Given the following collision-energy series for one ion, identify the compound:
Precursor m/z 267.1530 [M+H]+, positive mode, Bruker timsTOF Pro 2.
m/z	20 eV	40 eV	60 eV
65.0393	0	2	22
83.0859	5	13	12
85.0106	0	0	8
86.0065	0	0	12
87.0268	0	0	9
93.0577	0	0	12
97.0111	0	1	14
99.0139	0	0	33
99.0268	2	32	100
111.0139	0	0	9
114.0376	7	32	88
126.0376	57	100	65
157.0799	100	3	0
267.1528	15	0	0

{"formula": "C14H22N2OS", "smiles": "CCc1cnc(CN(C)C(=O)CC2CCCC2)s1"}
